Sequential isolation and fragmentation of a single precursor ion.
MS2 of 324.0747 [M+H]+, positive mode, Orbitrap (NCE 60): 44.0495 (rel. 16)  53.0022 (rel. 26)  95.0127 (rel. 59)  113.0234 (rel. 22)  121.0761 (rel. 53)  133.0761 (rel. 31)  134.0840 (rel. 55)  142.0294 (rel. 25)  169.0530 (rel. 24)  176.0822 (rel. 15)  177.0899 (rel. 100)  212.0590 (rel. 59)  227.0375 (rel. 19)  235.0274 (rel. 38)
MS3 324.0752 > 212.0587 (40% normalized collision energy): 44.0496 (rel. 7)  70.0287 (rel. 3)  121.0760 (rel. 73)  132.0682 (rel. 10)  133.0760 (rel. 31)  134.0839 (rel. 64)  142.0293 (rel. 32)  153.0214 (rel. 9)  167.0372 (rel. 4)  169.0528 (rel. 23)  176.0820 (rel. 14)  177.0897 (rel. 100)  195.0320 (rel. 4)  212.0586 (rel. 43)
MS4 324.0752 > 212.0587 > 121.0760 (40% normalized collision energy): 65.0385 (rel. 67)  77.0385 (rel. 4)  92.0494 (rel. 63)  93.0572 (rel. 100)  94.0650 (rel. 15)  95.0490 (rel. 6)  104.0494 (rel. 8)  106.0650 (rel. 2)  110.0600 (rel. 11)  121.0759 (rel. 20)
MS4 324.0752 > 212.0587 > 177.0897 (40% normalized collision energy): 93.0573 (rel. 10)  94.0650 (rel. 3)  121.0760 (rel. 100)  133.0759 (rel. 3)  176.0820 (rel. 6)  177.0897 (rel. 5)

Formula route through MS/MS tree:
C14H15ClN3O4+ -(C5H4O3)-> C9H11ClN3O+ -(Cl)-> C9H11N3O+
formula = C14H14ClN3O4
smiles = O=C1NCCN1c1cc(NC(=O)C2(C(=O)O)CC2)ccc1Cl
